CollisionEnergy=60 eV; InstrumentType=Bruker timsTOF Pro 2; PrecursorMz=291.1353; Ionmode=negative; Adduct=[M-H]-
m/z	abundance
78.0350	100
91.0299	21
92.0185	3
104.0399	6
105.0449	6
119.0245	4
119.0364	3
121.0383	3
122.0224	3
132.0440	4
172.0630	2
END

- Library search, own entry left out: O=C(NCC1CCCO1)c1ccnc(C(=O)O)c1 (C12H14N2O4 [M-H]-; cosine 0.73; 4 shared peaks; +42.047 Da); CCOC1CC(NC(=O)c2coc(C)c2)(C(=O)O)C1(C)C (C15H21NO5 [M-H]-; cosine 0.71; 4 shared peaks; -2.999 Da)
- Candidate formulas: C15H20N2O4 (+0.9 ppm), C13H25FN2S2 (-6.0 ppm), C6H19F3N8S (+6.9 ppm), C14H23F2O2P (+7.5 ppm); 23 CHNOPSFCl formulas within 10 ppm
- What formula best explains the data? C15H20N2O4
- Assigned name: 4-{[1-(methoxymethyl)cyclohexyl]carbamoyl}pyridine-2-carboxylic acid
- What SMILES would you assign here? COCC1(NC(=O)c2ccnc(C(=O)O)c2)CCCCC1
